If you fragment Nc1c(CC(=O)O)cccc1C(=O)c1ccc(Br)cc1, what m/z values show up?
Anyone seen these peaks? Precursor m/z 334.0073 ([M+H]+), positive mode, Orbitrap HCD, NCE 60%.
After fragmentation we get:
104.0489 (55), 132.0438 (100), 150.0543 (74), 180.0802 (65), 181.0880 (20), 208.0751 (48), 209.0829 (73), 288.0013 (21)
